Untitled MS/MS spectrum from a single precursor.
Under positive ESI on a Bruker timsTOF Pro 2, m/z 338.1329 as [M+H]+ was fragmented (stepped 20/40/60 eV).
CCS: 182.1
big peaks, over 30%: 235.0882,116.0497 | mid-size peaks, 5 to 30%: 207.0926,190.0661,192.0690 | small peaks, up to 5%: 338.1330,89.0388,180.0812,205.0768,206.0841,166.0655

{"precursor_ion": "C19H20N3OS+", "fragments": "235.0882 C15H11N2O+, 207.0926 C14H11N2+, 192.0690 C13H8N2+, 190.0661 C14H8N+, 116.0497 C8H6N+", "formula": "C19H19N3OS", "groups": "amide; aniline nitrogen; nitrile; thioether; benzene ring", "smiles": "N#Cc1ccc(CNc2cccc(C(=O)N3CCSCC3)c2)cc1", "name": "4-({[3-(thiomorpholine-4-carbonyl)phenyl]amino}methyl)benzonitrile"}
